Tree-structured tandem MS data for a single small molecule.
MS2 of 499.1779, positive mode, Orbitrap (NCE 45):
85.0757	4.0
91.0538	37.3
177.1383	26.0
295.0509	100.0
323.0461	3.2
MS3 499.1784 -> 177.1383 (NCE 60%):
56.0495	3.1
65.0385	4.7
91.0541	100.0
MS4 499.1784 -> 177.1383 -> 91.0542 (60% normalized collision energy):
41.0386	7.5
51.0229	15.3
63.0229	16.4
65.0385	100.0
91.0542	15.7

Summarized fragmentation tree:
C26H26F3N4OS+ -(C15H9F3N2OS)-> C11H17N2+ -(C4H10N2)-> C7H7+
1. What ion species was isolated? [M+H]+
2. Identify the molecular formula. C26H25F3N4OS
3. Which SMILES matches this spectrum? O=C(CSc1nc2c(c(C(F)(F)F)n1)CCc1ccccc1-2)N1CCN(Cc2ccccc2)CC1
